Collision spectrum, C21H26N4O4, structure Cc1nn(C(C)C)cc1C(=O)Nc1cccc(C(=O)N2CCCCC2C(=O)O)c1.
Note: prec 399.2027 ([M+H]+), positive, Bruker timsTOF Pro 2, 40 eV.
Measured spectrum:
mz <- c(109.040, 121.029, 145.052, 146.024, 149.071, 151.087, 185.071, 200.082, 207.092, 225.103, 228.077, 270.124)
height <- c(4.9, 2.6, 2.0, 2.8, 3.8, 40.1, 8.4, 2.2, 3.2, 2.7, 5.6, 100.0)
ann <- c("C5H5N2O+", "C7H5O2+", NA, "C8H4NO2+", "C8H9N2O+", "C8H11N2O+", "C11H9N2O+", "C11H10N3O+", NA, "C14H13N2O+", "C12H10N3O2+", "C15H16N3O2+")
